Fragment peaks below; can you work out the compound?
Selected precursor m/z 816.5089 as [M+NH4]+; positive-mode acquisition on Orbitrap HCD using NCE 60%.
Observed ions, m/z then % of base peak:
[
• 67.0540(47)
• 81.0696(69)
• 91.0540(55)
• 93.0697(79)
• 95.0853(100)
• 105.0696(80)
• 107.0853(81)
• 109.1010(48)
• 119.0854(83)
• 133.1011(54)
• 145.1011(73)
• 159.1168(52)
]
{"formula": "C42H70O14", "groups": "alcohol, glycoside, steroid-type tetracycle", "smiles": "O1C(CO)C(O)C(O)C(O)C1OCC(C)=CCCC(CO)C1CCC2(C)C3CCC4C(C)(C)C(OC5OC(CO)C(O)C(O)C5O)CC(O)C45CC35CCC12C"}
